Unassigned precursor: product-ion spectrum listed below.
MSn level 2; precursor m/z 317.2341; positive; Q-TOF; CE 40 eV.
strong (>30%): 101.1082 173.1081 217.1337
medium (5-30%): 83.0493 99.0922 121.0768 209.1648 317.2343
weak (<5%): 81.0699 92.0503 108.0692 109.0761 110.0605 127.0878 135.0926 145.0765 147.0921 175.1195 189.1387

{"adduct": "[M+H]+", "formula": "C18H28N4O", "smiles": "Cc1cccc(N2CCC(CC(=O)N3CCN(C)CC3)CC2)n1"}
